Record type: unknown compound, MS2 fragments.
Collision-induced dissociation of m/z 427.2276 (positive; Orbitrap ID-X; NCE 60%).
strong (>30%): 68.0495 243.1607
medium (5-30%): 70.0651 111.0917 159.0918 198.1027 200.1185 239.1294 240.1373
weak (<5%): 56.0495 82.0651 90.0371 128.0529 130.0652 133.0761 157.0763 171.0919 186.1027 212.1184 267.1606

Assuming [M+H]+, subtracting the adduct gives 427.2276 - 1.0073 = 426.2203 Da for the neutral.
Formula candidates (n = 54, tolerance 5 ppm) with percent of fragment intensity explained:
C22H30N6OS +0.3 ppm, 100%
C19H31FN6O2S -2.3 ppm, 95%
C17H25F3N10 -2.9 ppm, 97%
Unlike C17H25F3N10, C22H30N6OS can explain m/z 128.0529, namely as C6H10NS+.
Top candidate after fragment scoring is C22H30N6OS at +0.3 ppm with RDBE 11.
Going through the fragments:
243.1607 C14H19N4+, loss of C8H12N2OS
239.1294 C14H15N4+, loss of C8H16N2OS
200.1185 C12H14N3+, loss of C10H17N3OS
198.1027 C12H12N3+, loss of C10H19N3OS
159.0918 C10H11N2+, loss of C12H20N4OS
70.0651 C4H8N+, loss of C18H23N5OS; pyrrolinium (proline/pyrrolidine immonium)
68.0495 C4H6N+, loss of C18H25N5OS
Putative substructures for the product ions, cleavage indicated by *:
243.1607 *N1CCN(c2cc(C)nn2-c2ccccc2)CC1
239.1294 *N1CCN(c2cc(C)nn2-c2ccccc2)CC1
159.0918 *c1cc(C)nn1-c1ccccc1
70.0651 *C1CNC(*)C1
Superclass/class: Carboxylic acids and derivatives / Amino acids, peptides, and analogues
Top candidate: Teneligliptin, C22H30N6OS, SMILES C1CSCN1C(=O)C1CC(N2CCN(c3cc(C)nn3-c3ccccc3)CC2)CN1
